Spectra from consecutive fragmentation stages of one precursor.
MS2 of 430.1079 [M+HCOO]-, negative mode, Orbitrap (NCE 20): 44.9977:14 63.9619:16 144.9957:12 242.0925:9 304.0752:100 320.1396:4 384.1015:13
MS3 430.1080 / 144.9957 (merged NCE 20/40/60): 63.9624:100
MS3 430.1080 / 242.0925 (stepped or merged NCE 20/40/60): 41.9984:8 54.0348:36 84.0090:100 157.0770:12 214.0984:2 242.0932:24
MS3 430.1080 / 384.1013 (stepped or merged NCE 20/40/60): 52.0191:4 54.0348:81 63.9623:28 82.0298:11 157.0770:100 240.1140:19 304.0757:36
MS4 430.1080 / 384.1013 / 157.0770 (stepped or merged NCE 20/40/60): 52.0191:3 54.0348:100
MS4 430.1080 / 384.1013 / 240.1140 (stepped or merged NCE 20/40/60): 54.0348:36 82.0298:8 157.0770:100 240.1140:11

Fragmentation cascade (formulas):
C20H20N3O6S-, minus C15H15N3O3 gives C5H5O3S-
C20H20N3O6S-, minus CH2O2 gives C19H18N3O4S-, minus C9H9NO4S gives C10H9N2-
C20H20N3O6S-, minus CH2O2 gives C19H18N3O4S-, minus C5H4O3S gives C14H14N3O-
{"formula": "C19H19N3O4S", "smiles": "Cn1nc(-c2ccccc2)cc1C(=O)N1CC(S(=O)(=O)Cc2ccco2)C1"}
